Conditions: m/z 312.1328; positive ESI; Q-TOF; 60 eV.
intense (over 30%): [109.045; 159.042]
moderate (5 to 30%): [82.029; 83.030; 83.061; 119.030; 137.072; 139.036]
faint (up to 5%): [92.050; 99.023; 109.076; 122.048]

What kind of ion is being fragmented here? [M+H]+
Possible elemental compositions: C9H21N5O5S (-2.6 ppm), C15H16F3N3O (+3.1 ppm), C8H19FN7O3P (-5.1 ppm), C13H21N5S2 (+5.4 ppm), C10H17N9OS (-6.9 ppm); 36 CHNOPSFCl formulas within 10 ppm
Elemental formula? C15H16F3N3O
Top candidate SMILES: c1ccc(CNC(=O)c2cn(C)nc2CC)c(C(F)(F)F)c1
